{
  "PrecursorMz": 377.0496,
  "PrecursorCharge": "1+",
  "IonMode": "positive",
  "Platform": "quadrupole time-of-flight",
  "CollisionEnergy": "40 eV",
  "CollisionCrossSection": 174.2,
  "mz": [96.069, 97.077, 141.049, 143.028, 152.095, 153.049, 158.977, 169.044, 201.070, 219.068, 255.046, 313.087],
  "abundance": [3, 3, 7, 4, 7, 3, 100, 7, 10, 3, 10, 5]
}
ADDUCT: [M+H]+
FORMULA: C15H18Cl2N2O3S
SMILES: c1(C)c(C)nc(S(=O)(=O)Cc2c(Cl)cccc2Cl)n1CCOC
